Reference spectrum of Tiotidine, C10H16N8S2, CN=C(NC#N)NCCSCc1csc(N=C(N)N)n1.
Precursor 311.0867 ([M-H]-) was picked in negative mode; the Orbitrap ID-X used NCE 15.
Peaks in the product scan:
strong (>30%): 111.0019 [C4H3N2S-] 155.0393 [C5H7N4S-] 157.0549 [C5H9N4S-] 269.0638 [C9H13N6S2-]
medium (5-30%): 97.0516 [C3H5N4-] 123.0672 [C5H7N4-] 144.9895 174.9556 187.0111 [C5H7N4S2-] 311.0854 [C10H15N8S2-]
weak (<5%): 121.0516
